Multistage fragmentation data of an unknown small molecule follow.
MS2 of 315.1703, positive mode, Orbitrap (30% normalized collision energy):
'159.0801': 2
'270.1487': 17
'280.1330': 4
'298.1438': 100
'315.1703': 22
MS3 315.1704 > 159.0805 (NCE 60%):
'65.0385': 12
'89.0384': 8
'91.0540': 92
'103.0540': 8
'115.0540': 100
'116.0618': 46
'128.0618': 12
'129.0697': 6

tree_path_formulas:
C18H23N2O3+ -(C7H12N2O2)-> C11H11O+
Ionized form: [M+H]+. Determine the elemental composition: C18H22N2O3. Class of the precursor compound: Phenylpropanoids and polyketides / Coumarins and derivatives. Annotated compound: 1-[(7,8-dimethyl-2-oxochromen-4-yl)methyl]piperidine-4-carboxamide. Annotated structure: Cc1ccc2c(CN3CCC(C(N)=O)CC3)cc(=O)oc2c1C.
